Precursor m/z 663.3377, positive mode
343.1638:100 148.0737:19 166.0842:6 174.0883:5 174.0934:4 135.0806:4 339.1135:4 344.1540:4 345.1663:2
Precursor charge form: [2M+Na]+
Anyone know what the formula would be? C17H24N2O4
Assigned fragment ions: 343.1638 C17H24N2NaO4+; 166.0842 C7H13NNaO2+; 148.0737 C7H11NNaO+
Rings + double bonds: 7
Which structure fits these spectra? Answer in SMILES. CCOc1ccccc1CNC(=O)N1CCC(C)C(C(=O)O)C1
Instrument: Bruker timsTOF Pro 2
Which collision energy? 60 eV
Collision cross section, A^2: 243.3
